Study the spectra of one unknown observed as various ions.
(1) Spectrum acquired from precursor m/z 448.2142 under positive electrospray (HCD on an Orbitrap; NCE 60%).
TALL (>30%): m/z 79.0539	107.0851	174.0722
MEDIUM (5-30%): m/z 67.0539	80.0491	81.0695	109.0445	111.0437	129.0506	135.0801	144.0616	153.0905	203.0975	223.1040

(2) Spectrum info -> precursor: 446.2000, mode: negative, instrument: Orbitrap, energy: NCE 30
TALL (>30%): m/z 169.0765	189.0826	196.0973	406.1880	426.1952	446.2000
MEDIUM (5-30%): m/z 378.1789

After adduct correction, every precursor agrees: 447.2069 from 448.2142 as [M+H]+, 447.2073 from 446.2000 as [M-H]-.
Q: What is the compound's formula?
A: C22H27F2N5O3
Q: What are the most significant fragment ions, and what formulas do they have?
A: from the [M+H]+ precursor, 153.0905 C9H13O2+, 109.0445 C7H6F+, 107.0851 C8H11+, 81.0695 C6H9+, 79.0539 C6H7+
Q: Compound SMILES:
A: CC(F)(F)c1ccc(Cn2cc(CCNC(=O)C34CCC(C(=O)O)(CC3)CC4)nn2)nc1
